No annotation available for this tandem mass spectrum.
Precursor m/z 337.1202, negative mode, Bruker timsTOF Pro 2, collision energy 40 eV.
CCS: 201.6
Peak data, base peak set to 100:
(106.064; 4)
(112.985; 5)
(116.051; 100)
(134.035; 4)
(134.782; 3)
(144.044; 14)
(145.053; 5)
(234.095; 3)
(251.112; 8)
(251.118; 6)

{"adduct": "[M-H]-", "precursor_ion": "C19H17N2O4-", "formula": "C19H18N2O4", "rdbe": "12", "smiles": "CC(=O)N1c2ccccc2CC1C(=O)NCc1cccc(C(=O)O)c1"}
